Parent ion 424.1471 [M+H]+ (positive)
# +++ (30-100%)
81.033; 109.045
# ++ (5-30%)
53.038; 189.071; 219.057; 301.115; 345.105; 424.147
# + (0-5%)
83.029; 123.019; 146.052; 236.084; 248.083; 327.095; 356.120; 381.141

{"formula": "C23H19F2N3O3", "precursor_ion": "C23H20F2N3O3+", "fragments": "219.057 C11H8FN2O2+; 109.045 C7H6F+; 81.033 C5H5O+", "smiles": "O=C(NCc1ccco1)c1cn(Cc2ccc(F)cc2)nc1OCc1ccc(F)cc1", "instrument": "Orbitrap ID-X", "collision_energy": "merged NCE 15/20/60"}
